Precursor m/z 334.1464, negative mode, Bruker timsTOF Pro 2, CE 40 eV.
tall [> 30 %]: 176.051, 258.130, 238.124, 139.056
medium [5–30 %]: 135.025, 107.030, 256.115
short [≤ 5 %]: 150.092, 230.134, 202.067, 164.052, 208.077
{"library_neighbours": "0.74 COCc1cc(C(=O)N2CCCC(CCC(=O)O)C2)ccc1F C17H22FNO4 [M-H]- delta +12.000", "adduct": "[M-H]-", "neutral_mass": "335.1533", "formula": "C18H22FNO4", "fragments": "258.130 C16H17FNO-; 256.115 C16H15FNO-; 238.124 C16H16NO-; 176.051 C10H7FNO-; 150.092 C9H12NO-; 139.056 C8H8FO-; 135.025 C8H4FO-; 107.030 C7H4F-", "smiles": "COCc1cc(C(=O)N2C(C(=O)O)CC3CCCCC32)ccc1F"}
